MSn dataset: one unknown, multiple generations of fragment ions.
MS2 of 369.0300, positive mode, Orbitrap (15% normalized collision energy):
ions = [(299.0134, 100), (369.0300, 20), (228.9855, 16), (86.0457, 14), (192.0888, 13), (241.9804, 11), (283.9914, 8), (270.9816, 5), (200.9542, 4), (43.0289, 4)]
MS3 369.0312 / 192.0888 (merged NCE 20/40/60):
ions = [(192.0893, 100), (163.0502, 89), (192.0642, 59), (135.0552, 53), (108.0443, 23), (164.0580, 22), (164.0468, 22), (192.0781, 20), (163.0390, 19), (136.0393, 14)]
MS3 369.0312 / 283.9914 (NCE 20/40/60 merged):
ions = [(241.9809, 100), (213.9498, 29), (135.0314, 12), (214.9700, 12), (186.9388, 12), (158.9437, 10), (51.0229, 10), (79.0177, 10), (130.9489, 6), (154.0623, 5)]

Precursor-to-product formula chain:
C12H14BrN6O3+, minus CH3N5 gives C11H11BrNO3+
Note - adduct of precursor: [M+H]+
Formula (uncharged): C12H13BrN6O3
Give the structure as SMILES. CCOc1cc(C=Nn2nnnc2N)c(Br)cc1OC(C)=O
